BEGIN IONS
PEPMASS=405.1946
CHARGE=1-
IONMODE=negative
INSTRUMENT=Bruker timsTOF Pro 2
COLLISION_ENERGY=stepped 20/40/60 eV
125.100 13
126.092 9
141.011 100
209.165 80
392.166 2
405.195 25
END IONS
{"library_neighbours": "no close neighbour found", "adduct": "[M-H]-", "candidate_formulas": "C12H29ClF2N8O3 (-0.1 ppm), C20H33ClF2N2S (-0.6 ppm), C22H31ClN2O3 (-1.1 ppm), C20H28ClFN6 (-7.2 ppm), C18H35N2O4PS (-9.0 ppm); 96 CHNOPSFCl formulas within 10 ppm", "formula": "C22H31ClN2O3", "fragments": "209.165 C12H21N2O-; 141.011 C7H6ClO-; 126.092 C7H12NO-", "smiles": "Cc1cc(Cl)ccc1OC(C)C(=O)N1CCC(NC(=O)C2CCCCC2)CC1"}
